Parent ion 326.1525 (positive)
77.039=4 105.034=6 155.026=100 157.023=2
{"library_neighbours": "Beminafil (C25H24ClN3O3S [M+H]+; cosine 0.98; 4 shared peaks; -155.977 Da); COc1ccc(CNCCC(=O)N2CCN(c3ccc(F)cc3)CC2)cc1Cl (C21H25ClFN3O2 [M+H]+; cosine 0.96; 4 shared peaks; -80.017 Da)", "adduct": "[M+H]+", "candidate_formulas": "C13H25FNO5P (-0.7 ppm), C17H24ClNO3 (+2.3 ppm), C12H21F6NO2 (-7.5 ppm), C9H21FN7O3P (+7.6 ppm); 36 CHNOPSFCl formulas within 10 ppm", "formula": "C17H24ClNO3", "fragments": "155.026 C8H8ClO+, 105.034 C7H5O+, 77.039 C6H5+", "smiles": "COc1ccc(CN2CCOCC2C2CCCC2O)cc1Cl", "instrument": "Bruker timsTOF Pro 2", "collision_energy": "40 eV", "ccs": "177.1"}
